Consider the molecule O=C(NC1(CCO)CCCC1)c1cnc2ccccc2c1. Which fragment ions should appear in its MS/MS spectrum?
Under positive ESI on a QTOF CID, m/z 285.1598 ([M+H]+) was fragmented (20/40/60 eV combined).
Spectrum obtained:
# Tall (30-100%)
128.050 173.072 285.160
# Medium (5-30%)
130.066 146.061
# Short (0-5%)
101.039 103.055
